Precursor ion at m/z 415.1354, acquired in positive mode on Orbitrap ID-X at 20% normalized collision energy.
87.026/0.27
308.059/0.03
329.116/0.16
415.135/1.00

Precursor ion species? [M+H]+. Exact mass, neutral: 414.1283. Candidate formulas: C18H26N2O5S2 (-0.5 ppm), C18H23F5O3S (-1.6 ppm), C17H26Cl2F2N2O3 (-1.8 ppm), C20H27ClO5S (+3.3 ppm); 108 CHNOPSFCl formulas within 5 ppm. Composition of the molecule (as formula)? C18H26N2O5S2. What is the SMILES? COC(=O)c1ccc(OC)c(S(=O)(=O)N2CCCN(C3CCSC3)CC2)c1.
